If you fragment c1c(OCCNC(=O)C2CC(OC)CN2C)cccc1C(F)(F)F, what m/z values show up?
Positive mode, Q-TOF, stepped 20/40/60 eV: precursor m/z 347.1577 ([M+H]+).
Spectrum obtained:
m/e | I(rel) | assignment
:--- | :--- | :---
114.092 | 100 | C6H12NO+
82.065 | 89 | C5H8N+
347.159 | 44 | C16H22F3N2O3+
67.042 | 5 | C4H5N+
